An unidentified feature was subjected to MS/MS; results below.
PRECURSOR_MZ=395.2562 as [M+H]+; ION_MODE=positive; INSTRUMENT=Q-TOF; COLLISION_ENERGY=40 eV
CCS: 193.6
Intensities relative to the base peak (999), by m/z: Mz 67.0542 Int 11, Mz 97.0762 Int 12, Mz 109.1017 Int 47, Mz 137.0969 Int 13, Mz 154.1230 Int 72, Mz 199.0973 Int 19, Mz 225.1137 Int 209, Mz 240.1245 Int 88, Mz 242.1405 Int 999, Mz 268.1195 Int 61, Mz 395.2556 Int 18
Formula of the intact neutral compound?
C22H30N6O
Annotation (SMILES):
NC1CCCCCCC1C(=O)N1CCC(c2nccc(-c3cncnc3)n2)CC1
